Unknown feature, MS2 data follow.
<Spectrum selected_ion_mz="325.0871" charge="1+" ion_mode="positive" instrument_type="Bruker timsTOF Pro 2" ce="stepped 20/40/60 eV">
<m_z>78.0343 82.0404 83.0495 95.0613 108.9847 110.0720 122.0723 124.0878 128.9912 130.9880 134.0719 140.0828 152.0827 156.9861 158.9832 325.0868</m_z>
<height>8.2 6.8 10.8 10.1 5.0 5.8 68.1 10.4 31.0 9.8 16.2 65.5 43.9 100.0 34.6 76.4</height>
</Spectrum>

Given [M+H]+, one obtains M = 325.0871 - 1.0073 = 324.0798 Da.
Elemental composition C14H14ClFN4O2 (+2.8 ppm, RDBE 9), picked from 85 formulas within 10 ppm.
Fragment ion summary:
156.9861 C7H3ClFO+, loss of C7H12N4O
128.9912 C6H3ClF+, loss of C8H12N4O2
83.0495 C5H7O+, loss of C9H8ClFN4O
82.0404 C3H4N3+, loss of C11H11ClFNO2
78.0343 C5H4N+, loss of C9H11ClFN3O2
These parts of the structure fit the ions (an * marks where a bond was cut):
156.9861 *C(=O)c1cccc(Cl)c1F
128.9912 *c1cccc(Cl)c1F
83.0495 *CC1CCOC1*
82.0404 *C(*)c1ncn[nH]1
What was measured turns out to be O=C(NCC1CCOC1c1ncn[nH]1)c1cccc(Cl)c1F, i.e. C14H14ClFN4O2.
Stereoisomers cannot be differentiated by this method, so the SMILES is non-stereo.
